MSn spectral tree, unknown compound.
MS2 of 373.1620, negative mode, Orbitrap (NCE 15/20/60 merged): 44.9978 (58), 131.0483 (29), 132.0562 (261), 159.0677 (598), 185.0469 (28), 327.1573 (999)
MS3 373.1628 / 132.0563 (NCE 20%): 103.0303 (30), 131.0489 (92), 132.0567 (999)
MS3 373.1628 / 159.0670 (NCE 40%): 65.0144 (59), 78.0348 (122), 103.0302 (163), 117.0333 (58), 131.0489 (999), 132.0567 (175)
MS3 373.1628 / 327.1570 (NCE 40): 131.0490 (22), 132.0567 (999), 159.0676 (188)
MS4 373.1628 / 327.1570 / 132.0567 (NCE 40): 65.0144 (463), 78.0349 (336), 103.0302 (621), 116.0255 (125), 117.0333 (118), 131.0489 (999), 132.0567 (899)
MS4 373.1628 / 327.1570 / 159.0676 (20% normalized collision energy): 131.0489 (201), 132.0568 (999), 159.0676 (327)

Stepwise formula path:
C17H21N6O4-, minus C10H15N3O4 gives C7H6N3-
C17H21N6O4-, minus C9H14N2O4 gives C8H7N4-
C17H21N6O4-, minus CH2O2 gives C16H19N6O2-, minus C9H13N3O2 gives C7H6N3-
C17H21N6O4-, minus CH2O2 gives C16H19N6O2-, minus C8H12N2O2 gives C8H7N4-
1. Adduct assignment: [M+HCOO]-
2. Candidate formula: C16H20N6O2
3. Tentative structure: CN1CC(CCNC(=O)Nc2cnn(-c3ccncc3)c2)CC1=O
